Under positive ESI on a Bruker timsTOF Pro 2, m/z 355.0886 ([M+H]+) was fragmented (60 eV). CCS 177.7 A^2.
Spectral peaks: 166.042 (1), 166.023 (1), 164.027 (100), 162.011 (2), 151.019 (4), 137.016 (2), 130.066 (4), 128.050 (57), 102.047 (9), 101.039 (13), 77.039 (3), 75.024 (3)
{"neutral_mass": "354.0805", "formula": "C16H19ClN2O3S", "groups": "amide; benzene ring; indole; pyrrolidine; aryl chloride", "smiles": "CS(=O)(=O)CC1CCN(C(=O)Cn2ccc3ccc(Cl)cc32)C1", "name": "2-(6-chloro-1H-indol-1-yl)-1-[3-(methanesulfonylmethyl)pyrrolidin-1-yl]ethan-1-one"}
